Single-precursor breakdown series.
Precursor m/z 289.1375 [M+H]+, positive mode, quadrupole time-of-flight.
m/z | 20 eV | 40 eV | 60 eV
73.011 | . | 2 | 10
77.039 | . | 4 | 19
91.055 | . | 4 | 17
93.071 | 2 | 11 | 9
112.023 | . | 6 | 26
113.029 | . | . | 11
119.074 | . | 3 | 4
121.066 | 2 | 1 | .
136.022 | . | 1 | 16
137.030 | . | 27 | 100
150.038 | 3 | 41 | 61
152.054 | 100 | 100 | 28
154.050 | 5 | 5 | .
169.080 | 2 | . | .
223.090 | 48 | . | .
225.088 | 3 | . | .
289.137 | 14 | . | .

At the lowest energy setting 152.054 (C8H10NS+) is the base peak; at the highest, 137.030 (C7H7NS+) is.
{"fragments": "223.090 C11H15N2OS+; 152.054 C8H10NS+; 150.038 C8H8NS+; 137.030 C7H7NS+; 136.022 C7H6NS+; 112.023 C5H6NS+; 93.071 C7H9+; 91.055 C7H7+", "formula": "C16H20N2OS", "smiles": "c1(C(NC(=O)C2CC3C=CC2C3)C2CC2)ncc(C)s1"}
